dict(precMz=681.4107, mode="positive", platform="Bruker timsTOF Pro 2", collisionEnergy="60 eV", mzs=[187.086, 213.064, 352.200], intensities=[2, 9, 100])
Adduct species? [2M+Na]+. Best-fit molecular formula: C19H27N3O2. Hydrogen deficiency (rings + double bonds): 8. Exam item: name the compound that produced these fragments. N-[3-({[(1-{bicyclo[2.2.1]heptan-2-yl}ethyl)carbamoyl]amino}methyl)phenyl]acetamide. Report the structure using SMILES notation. C(C)(=O)Nc1cccc(CNC(=O)NC(C)C2CC3CCC2C3)c1.
